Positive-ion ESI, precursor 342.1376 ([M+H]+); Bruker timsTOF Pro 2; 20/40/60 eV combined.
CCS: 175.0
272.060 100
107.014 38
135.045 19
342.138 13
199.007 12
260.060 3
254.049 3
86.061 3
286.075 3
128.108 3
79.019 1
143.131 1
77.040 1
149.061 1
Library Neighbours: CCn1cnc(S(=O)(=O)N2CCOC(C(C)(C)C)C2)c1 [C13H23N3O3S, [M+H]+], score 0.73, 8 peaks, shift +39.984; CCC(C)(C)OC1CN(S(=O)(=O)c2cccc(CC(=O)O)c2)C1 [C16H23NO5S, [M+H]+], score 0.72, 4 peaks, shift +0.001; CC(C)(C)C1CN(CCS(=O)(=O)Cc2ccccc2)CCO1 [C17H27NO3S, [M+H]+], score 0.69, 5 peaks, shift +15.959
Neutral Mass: 341.1297
Formula: C16H23NO5S
Smiles: CC(C)(C)C1CN(S(=O)(=O)c2cccc3c2OCCO3)CCO1
